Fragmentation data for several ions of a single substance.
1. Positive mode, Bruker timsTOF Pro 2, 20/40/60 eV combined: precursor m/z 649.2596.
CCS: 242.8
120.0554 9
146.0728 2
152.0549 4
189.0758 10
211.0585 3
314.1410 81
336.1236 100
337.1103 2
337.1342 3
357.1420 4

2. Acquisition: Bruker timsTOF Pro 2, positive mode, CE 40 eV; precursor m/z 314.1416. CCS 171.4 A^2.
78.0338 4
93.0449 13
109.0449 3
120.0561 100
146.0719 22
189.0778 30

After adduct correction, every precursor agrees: 313.1352 from 649.2596 as [2M+Na]+, 313.1343 from 314.1416 as [M+H]+.
Deduce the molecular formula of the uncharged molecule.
C16H16FN5O
Note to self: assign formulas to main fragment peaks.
from the [2M+Na]+ precursor, 336.1236 C16H16FN5NaO+; 120.0554 C6H6N3+
Structure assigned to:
1-[(4-fluorophenyl)methyl]-3-(1-{[1,2,4]triazolo[4,3-a]pyridin-3-yl}ethyl)urea
Write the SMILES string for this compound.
CC(NC(=O)NCc1ccc(F)cc1)c1nnc2ccccn12
